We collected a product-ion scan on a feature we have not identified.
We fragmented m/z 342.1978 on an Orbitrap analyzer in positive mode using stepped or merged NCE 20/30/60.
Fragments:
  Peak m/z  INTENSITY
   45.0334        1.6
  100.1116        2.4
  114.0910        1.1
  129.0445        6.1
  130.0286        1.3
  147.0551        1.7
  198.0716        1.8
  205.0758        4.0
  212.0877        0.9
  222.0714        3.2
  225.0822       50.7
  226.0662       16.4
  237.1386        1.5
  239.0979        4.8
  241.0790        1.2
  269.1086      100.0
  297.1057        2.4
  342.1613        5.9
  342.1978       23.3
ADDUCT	[M+H]+
NEUTRAL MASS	341.1903
PRECURSOR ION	C20H25FN3O+
FRAGMENTS	269.1086 C16H14FN2O+, 239.0979 C15H12FN2+, 226.0662 C14H9FNO+, 225.0822 C14H10FN2+, 222.0714 C15H9FN+, 205.0758 C14H9N2+, 129.0445 C8H5N2+
NEUTRAL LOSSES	C4H11N (diethylamine) to 269.1086
FORMULA	C20H24FN3O
RDBE	10
GROUPS	lactam; tertiary amine; aniline nitrogen; benzene ring; aryl fluoride
SMILES	CCN(CC)CCN1C(=O)c2ccccc2NC1c1cccc(F)c1
